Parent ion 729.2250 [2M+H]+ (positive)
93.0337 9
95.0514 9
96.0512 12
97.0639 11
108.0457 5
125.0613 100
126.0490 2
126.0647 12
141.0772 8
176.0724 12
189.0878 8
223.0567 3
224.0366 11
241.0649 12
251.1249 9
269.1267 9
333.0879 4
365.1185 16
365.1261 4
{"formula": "C17H20N2O5S", "precursor_ion": "C34H41N4O10S2+", "fragments": "224.0366 C10H10NO3S+; 125.0613 C7H9O2+; 108.0457 C6H6NO+; 97.0639 C6H9O+; 93.0337 C6H5O+", "rdbe": "9", "smiles": "c12ccc(S(=O)(=O)NC(COC)c3ccco3)cc1CCCC(=O)N2", "name": "N-[1-(furan-2-yl)-2-methoxyethyl]-2-oxo-2,3,4,5-tetrahydro-1H-1-benzazepine-7-sulfonamide", "instrument": "Bruker timsTOF Pro 2", "collision_energy": "60 eV", "ccs": "271.6"}
